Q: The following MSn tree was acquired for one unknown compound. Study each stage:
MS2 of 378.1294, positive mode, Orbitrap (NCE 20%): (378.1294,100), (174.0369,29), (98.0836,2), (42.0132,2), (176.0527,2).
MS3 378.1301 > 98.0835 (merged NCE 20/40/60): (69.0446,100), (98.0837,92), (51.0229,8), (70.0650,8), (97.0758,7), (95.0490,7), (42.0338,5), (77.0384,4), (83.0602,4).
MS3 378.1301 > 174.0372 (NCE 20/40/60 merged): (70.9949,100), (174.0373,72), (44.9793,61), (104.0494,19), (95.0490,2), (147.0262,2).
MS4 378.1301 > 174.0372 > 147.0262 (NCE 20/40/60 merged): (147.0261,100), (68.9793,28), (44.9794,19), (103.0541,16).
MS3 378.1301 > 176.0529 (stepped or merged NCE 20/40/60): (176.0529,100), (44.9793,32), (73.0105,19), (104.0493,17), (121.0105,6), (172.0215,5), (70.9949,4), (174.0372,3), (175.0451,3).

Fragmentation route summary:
C18H24N3O2S2+ -(C13H14NO2S2)-> C5H10N2+
C18H24N3O2S2+ -(C8H16N2O2S)-> C10H8NS+ -(CHN)-> C9H7S+
C18H24N3O2S2+ -(C8H14N2O2S)-> C10H10NS+
Q: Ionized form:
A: [M+H]+
Q: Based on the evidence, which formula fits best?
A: C18H23N3O2S2
Q: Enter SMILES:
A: O=S(=O)(C1CC1)N1CCCN(Cc2csc(-c3ccccc3)n2)CC1
